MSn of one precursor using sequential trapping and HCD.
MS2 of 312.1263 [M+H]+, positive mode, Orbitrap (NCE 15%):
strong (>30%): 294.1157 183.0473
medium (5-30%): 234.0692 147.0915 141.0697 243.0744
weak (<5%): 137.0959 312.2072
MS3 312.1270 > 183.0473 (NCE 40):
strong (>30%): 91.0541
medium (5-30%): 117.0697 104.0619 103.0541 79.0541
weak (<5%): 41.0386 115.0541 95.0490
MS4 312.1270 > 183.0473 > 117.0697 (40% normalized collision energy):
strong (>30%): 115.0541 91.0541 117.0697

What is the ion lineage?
C15H22NO4S+ -(C6H11NO2)-> C9H11O2S+ -(H2O2S)-> C9H9+
- Based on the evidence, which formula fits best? C15H21NO4S
- Structure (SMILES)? CC(C)c1ccc(S(=O)(=O)NC2CCC(C(=O)O)C2)cc1
